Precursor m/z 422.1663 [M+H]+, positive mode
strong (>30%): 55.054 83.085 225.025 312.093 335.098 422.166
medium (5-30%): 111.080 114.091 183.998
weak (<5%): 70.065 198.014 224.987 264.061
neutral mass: 421.1591
candidate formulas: C21H28ClN3O2S (-0.1 ppm), C16H25F2N5O4S (-1.2 ppm), C19H24FN5O3S (+1.5 ppm); 80 CHNOPSFCl formulas within 5 ppm
formula: C21H28ClN3O2S
smiles: Cc1c(Cl)ccc2sc(N(CCN3CCOCC3)C(=O)C3CCCCC3)nc12
instrument: Orbitrap ID-X
collision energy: NCE 20/30/60 merged
